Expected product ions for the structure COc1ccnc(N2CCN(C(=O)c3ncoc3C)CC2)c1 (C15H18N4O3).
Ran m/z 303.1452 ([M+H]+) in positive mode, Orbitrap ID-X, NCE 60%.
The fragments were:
43.0177=6 / 45.0333=5 / 68.0128=31 = C3H2NO+ / 109.0394=54 = C5H5N2O+ / 110.0235=67 = C5H4NO2+ / 125.0708=4 = C6H9N2O+ / 126.0548=15 / 128.0341=100 / 136.0631=4 = C7H8N2O+ / 149.0709=4 = C8H9N2O+ / 151.0866=68 = C8H11N2O+ / 153.0659=17 = C7H9N2O2+
